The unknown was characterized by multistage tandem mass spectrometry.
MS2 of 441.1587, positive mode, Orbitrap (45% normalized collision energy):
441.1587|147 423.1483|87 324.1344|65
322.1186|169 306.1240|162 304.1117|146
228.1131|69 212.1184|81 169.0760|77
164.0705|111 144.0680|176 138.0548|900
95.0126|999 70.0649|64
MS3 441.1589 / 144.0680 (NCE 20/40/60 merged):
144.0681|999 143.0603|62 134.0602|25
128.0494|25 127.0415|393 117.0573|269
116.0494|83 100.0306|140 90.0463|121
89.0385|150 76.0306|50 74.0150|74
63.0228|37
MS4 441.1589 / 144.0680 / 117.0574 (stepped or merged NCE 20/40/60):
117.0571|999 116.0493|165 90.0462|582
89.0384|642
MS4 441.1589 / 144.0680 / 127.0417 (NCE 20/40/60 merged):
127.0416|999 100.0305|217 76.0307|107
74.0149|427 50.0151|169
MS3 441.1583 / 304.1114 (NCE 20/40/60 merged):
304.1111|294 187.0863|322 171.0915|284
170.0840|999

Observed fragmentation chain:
C22H25N4O4S+, minus C13H17N2O4S gives C9H8N2+, minus CHN gives C8H7N+
C22H25N4O4S+, minus C13H17N2O4S gives C9H8N2+, minus H3N gives C9H5N+
C22H25N4O4S+, minus C7H7NO2 gives C15H18N3O2S+
Adduct	[M+H]+
Formula	C22H24N4O4S
Smiles	O=C(c1ccco1)N1CCN(c2ccc3cc(S(=O)(=O)N4CCCC4)ccc3n2)CC1
Name	2-[4-(FURAN-2-CARBONYL)PIPERAZIN-1-YL]-6-(PYRROLIDINE-1-SULFONYL)QUINOLINE
